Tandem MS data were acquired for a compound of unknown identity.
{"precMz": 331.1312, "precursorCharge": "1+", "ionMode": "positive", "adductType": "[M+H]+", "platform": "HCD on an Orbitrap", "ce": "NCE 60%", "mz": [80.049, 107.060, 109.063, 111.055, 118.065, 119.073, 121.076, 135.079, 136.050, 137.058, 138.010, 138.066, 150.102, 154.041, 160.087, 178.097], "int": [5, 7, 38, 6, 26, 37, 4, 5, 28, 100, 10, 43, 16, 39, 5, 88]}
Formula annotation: C17H19ClN4O. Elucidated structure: O=c1c(N2CCN(c3ccccc3Cl)CC2)nccn1C1CC1.
